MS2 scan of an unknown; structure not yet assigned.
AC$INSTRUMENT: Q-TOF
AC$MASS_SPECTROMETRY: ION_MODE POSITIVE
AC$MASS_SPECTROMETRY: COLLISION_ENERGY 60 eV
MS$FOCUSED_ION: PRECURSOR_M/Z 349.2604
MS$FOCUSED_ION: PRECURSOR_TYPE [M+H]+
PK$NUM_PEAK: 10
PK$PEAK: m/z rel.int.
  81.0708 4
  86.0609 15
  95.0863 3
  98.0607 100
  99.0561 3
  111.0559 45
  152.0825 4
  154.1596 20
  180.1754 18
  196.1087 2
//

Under [M+H]+, neutral M equals 349.2604 - 1.0073 = 348.2531 Da.
Elemental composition C19H32N4O2 (+1.7 ppm, RDBE 6), picked from 15 formulas within 10 ppm.
Main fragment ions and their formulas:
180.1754 C12H22N+, loss of C7H11N3O2
154.1596 C10H20N+, loss of C9H13N3O2
111.0559 C5H7N2O+, loss of C14H26N2O
98.0607 C5H8NO+, loss of C14H25N3O
86.0609 C4H8NO+, loss of C15H25N3O
ID: C(CC(=O)NCCN1CCC2(CCCCC2)CC1)Cc1nc(C)no1  FORMULA: C19H32N4O2
